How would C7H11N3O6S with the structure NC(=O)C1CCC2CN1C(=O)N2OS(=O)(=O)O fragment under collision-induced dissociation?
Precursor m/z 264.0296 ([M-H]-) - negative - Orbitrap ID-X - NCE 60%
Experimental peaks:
41.9981:5 79.9569:84 95.9518:100 96.9596:13
